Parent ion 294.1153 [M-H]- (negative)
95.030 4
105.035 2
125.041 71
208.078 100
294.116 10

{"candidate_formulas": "C15H18FNO4 (+2.0 ppm), C13H23F2NS2 (-4.8 ppm), C8H15F2N7O3 (+7.2 ppm); 26 CHNOPSFCl formulas within 10 ppm", "formula": "C15H18FNO4", "fragments": "208.078 C11H11FNO2-, 125.041 C7H6FO-, 95.030 C6H4F-", "rdbe": "7", "smiles": "COc1cccc(C(=O)N(CC(C)C(=O)O)C2CC2)c1F", "instrument": "Bruker timsTOF Pro 2", "collision_energy": "20 eV", "ccs": "169.8"}
